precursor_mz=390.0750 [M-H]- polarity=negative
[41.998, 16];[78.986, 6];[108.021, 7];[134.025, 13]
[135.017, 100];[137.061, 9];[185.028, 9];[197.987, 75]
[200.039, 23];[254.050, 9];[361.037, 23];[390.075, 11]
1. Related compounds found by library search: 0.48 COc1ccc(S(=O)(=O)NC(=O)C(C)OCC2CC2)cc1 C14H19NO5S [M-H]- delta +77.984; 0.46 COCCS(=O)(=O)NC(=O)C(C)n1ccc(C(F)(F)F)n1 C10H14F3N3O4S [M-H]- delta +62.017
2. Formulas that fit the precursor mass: C12H24Cl2N3O5P (-2.0 ppm), C15H16F3N3O4S (+2.3 ppm), C12H15ClFN7O5 (+4.0 ppm), C14H19Cl2F4N3O (-4.7 ppm); 83 CHNOPSFCl formulas within 5 ppm
3. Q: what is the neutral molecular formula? C15H16F3N3O4S
4. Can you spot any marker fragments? 41.998 = cyanate
5. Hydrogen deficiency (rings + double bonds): 8
6. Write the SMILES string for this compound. CCOc1cccc(S(=O)(=O)NC(=O)C(C)n2ccc(C(F)(F)F)n2)c1
7. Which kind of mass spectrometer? Orbitrap ID-X
8. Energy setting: NCE 45%
